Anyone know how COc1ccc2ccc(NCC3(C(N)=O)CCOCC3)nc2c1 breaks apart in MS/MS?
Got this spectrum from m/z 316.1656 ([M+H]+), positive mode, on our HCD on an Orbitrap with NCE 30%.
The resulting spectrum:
187.0870=100 <C11H11N2O+> | 201.0664=3 | 271.1450=6 <C16H19N2O2+> | 299.1398=45 <C17H19N2O3+> | 316.1664=27 <C17H22N3O3+>
